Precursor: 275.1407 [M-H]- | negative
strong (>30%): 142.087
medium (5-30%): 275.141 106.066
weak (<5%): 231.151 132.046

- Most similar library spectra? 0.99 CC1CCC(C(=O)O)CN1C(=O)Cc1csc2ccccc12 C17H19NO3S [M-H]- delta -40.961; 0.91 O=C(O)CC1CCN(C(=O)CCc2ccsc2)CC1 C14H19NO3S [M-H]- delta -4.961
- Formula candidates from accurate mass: C12H21FN2O4 (-2.0 ppm), C15H20N2O3 (+2.1 ppm), C9H21N6O2P (+5.9 ppm); 13 CHNOPSFCl formulas within 10 ppm
- Formula: C15H20N2O3
- Fragment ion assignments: 142.087 C7H12NO2-, 132.046 C8H6NO-, 106.066 C7H8N-
- Double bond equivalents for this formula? 7
- Predicted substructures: carboxylic acid; amide; pyridine; piperidine
- SMILES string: Cc1ccncc1CC(=O)N1CCC(C)(C(=O)O)CC1
- Instrument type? Bruker timsTOF Pro 2
- Collision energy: 20/40/60 eV combined
- CCS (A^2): 171.9
